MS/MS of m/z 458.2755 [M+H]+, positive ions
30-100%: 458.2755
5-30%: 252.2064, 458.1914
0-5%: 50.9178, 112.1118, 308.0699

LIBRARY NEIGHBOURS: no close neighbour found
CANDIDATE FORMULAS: C24H35N5O4 (-1.5 ppm), C18H41Cl2N7O2 (-3.6 ppm), C21H36FN5O5 (-4.0 ppm); 41 CHNOPSFCl formulas within 5 ppm
FORMULA: C24H35N5O4
FRAGMENTS: 252.2064 C14H26N3O+
RDBE: 10
SMILES: CCN1CCCC1CNC(=O)C1CCN(Cc2nc(-c3ccc(OC)c(OC)c3)no2)CC1
INSTRUMENT: Orbitrap ID-X
COLLISION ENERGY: NCE 20
